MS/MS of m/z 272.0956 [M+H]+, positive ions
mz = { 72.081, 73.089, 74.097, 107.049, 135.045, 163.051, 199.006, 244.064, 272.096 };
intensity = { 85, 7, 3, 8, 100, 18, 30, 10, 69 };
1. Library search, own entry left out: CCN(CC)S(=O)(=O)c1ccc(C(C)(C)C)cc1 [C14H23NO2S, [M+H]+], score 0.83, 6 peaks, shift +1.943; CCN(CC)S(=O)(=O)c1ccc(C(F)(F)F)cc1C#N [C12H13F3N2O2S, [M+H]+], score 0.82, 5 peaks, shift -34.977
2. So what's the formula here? C12H17NO4S
3. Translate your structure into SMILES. CCN(CC)S(=O)(=O)c1cc(C(=O)O)ccc1C
4. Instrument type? Bruker timsTOF Pro 2
5. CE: 20 eV
6. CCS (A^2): 155.6
